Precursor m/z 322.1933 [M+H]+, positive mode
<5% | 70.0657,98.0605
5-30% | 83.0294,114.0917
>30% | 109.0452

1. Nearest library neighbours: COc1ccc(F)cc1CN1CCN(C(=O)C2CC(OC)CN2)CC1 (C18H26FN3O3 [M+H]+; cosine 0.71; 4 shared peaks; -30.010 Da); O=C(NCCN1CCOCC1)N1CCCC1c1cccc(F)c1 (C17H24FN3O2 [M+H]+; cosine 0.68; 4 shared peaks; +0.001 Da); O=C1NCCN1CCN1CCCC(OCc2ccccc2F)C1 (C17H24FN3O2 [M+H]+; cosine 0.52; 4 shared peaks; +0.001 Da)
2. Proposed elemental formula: C17H24FN3O2
3. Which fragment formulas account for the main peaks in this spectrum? 114.0917 C6H12NO+, 109.0452 C7H6F+
4. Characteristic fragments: 109.0452 = fluorobenzyl
5. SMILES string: C1CN(CCNC(=O)N(Cc2ccccc2F)C2CC2)CCO1
6. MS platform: Bruker timsTOF Pro 2
7. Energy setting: 60 eV
8. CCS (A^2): 172.2
